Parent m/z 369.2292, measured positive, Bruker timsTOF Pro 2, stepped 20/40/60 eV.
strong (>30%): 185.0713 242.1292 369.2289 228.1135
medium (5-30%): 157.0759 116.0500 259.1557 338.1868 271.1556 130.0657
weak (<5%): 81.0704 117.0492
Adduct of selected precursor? [M+H]+
Assigned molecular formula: C21H28N4O2
Tentative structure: Cc1ccn(-c2ccc(C(=O)N3CCN(C)C4(CCOCC4)CC3)cc2)n1
